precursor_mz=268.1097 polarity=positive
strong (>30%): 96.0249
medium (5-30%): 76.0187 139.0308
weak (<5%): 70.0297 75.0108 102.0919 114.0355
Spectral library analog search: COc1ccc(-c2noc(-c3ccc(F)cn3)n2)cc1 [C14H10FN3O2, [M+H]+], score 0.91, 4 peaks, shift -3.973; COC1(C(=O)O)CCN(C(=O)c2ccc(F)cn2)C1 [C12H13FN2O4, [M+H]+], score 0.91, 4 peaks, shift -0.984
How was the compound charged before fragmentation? [M+H]+
What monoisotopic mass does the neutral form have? 267.1019
Formula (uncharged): C12H14FN3O3
2D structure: C1(C)CN(C(=O)C(=O)Nc2ccc(F)cn2)CCO1
Assigned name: N-(5-fluoropyridin-2-yl)-2-(2-methylmorpholin-4-yl)-2-oxoacetamide
Which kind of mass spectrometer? Bruker timsTOF Pro 2
CE: 60 eV
CCS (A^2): 160.4
